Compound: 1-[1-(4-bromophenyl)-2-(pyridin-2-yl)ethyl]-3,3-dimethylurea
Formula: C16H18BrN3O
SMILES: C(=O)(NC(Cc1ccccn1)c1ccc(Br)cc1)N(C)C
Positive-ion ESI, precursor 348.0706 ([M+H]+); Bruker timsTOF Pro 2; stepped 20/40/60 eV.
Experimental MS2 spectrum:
mz = [180.082, 244.984, 260.007, 303.013];
RelativeIntensity = [100, 2, 73, 26];
assignment = ["C13H10N+", "", "C13H11BrN+", "C14H12BrN2O+"]
CCS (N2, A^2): 175.9
